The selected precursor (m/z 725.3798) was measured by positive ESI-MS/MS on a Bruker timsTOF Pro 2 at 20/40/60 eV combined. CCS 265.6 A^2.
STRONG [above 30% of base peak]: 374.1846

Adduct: [2M+Na]+
Formula: C21H25N3O2
Fragments: 374.1846 C21H25N3NaO2+
Rdbe: 11
